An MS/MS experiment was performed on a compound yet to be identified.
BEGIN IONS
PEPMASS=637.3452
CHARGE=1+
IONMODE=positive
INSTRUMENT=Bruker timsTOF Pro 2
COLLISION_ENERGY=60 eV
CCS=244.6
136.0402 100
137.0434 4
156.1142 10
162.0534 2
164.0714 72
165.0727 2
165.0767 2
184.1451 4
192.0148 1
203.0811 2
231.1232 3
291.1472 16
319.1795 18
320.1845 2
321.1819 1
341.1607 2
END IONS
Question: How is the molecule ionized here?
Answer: [2M+H]+
Question: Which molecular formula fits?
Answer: C16H22N4O3
Question: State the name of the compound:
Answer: (3aR,7aS)-5-(2-ethoxy-4-methylpyridine-3-carbonyl)-1-methyl-octahydro-1H-imidazo[4,5-c]pyridin-2-one
Question: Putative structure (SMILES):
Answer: CCOc1nccc(C)c1C(=O)N1CCC2C(C1)NC(=O)N2C
